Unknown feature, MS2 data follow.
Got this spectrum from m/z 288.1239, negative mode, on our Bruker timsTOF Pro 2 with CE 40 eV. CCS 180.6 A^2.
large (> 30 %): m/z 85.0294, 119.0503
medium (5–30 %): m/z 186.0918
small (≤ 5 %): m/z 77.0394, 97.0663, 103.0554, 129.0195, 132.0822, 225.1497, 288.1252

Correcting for [M-H]-, the parent compound comes out at 288.1239 + 1.0073 = 289.1312 Da.
Elemental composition C16H19NO4 (-0.8 ppm, RDBE 8), picked from 22 formulas within 10 ppm.
Working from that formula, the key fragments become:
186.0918 C12H12NO-, loss of C4H6O3
119.0503 C8H7O-, loss of C8H11NO3
85.0294 C4H5O2-, loss of C12H13NO2
77.0394 C6H5-, loss of C10H13NO4
Possible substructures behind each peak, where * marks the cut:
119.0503 *CC(O*)c1ccccc1
85.0294 *C1CC1C(=O)O
77.0394 *c1ccccc1
Our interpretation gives 2-(2-methyl-6-phenylmorpholine-4-carbonyl)cyclopropane-1-carboxylic acid (C16H19NO4): CC1CN(C(=O)C2CC2C(=O)O)CC(c2ccccc2)O1
